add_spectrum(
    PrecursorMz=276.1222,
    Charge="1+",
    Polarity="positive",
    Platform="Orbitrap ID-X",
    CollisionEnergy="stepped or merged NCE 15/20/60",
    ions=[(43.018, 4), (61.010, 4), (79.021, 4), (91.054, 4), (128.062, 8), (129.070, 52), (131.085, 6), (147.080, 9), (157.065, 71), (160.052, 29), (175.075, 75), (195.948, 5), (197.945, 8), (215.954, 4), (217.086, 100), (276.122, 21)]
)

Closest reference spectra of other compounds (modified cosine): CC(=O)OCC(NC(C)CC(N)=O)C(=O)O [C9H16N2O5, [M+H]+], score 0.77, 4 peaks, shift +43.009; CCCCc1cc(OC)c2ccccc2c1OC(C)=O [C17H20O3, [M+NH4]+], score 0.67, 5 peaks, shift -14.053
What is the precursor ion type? [M+NH4]+
Candidate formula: C15H14O4
Molecule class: Naphthalenes
Enter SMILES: CC(=O)Oc1cc(C)c(OC(C)=O)c2ccccc12
Compound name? Acetomenaphthone
